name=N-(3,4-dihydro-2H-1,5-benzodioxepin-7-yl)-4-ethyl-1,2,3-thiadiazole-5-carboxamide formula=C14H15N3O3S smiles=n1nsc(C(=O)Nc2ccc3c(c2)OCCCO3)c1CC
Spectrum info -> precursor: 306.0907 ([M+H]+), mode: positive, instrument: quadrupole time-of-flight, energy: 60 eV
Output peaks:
67.055(3) 70.996(12) 78.035(7)(C5H4N+) 79.018(4)(C5H3O+) 91.053(3)(C7H7+) 97.010(3)
100.009(33)(C3H4N2S+) 106.029(20)(C6H4NO+) 115.033(100)(C4H7N2S+) 121.027(2)(C7H5O2+) 124.039(4)(C6H6NO2+) 134.025(4)(C7H4NO2+)
136.040(23)(C7H6NO2+) 140.045(3) 146.060(2)(C9H8NO+) 192.046(4)
